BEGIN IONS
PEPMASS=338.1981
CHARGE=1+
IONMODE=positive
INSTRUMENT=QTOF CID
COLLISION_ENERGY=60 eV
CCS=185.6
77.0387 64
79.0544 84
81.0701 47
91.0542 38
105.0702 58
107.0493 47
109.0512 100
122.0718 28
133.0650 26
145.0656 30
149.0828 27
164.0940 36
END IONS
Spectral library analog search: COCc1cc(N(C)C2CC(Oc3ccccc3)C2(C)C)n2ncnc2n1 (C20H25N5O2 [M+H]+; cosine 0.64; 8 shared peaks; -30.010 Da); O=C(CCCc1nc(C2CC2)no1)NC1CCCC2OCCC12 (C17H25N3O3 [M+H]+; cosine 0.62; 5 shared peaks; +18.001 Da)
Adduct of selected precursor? [M+H]+
Uncharged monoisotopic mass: 337.1903
Which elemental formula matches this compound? C19H23N5O
Which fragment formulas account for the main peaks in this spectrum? 105.0702 C8H9+, 79.0544 C6H7+, 77.0387 C6H5+
Top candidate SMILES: Cc1cc(N(C)C2CC(Oc3ccccc3)C2(C)C)n2ncnc2n1
Record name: N-(2,2-dimethyl-3-phenoxycyclobutyl)-N,5-dimethyl-[1,2,4]triazolo[1,5-a]pyrimidin-7-amine
